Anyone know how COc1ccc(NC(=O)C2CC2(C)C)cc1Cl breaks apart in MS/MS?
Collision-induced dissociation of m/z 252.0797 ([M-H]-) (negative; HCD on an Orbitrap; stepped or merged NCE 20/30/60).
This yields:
TALL (above 30% of base peak): 140.9983 237.0563 [C12H12ClNO2-] 252.0798 [C13H15ClNO2-]
MEDIUM (5-30%): 167.9851 [C7H3ClNO2-]
SHORT (below 5%): 132.0084 156.0220 [C7H7ClNO-]
